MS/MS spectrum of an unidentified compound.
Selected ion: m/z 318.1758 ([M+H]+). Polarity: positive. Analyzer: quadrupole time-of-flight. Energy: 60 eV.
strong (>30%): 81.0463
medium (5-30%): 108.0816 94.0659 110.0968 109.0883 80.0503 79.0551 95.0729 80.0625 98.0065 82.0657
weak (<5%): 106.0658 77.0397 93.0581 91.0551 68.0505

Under [M+H]+, neutral M equals 318.1758 - 1.0073 = 317.1685 Da.
Considering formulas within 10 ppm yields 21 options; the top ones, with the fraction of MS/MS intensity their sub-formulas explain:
C15H28ClN3S -2.3 ppm, 100%
C16H23N5S +3.5 ppm, 100%
C12H23N5O5 -4.4 ppm, 100%
C13H27N5S2 -7.1 ppm, 100%
Peak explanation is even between C16H23N5S and C12H23N5O5. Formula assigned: C16H23N5S (+3.5 ppm, RDBE 8).
What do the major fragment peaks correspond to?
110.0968 C7H12N+, loss of C9H12N4S
109.0883 C7H11N+, loss of C9H13N4S
108.0816 C7H10N+, loss of C9H14N4S
94.0659 C6H8N+, loss of C10H16N4S
81.0463 C4H5N2+, loss of C12H19N3S
80.0503 C5H6N+, loss of C11H18N4S
79.0551 C6H7+, loss of C10H17N5S
All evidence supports C16H23N5S with the connectivity CN(Cc1nccs1)C1CC12CCN(Cc1cc[nH]n1)CC2.
